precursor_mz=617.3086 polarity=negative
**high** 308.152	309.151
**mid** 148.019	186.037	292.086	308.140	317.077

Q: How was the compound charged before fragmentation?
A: [2M-H]-
Q: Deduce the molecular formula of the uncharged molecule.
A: C17H19N5O
Q: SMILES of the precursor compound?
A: Cc1nc(O)c2c(n1)CN(c1nc(C3CC3)nc3c1CCC3)C2
Q: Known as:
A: 6-{2-cyclopropyl-5H,6H,7H-cyclopenta[d]pyrimidin-4-yl}-2-methyl-5H,6H,7H-pyrrolo[3,4-d]pyrimidin-4-ol
Q: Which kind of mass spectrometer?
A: Bruker timsTOF Pro 2
Q: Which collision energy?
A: stepped 20/40/60 eV
Q: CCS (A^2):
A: 245.7
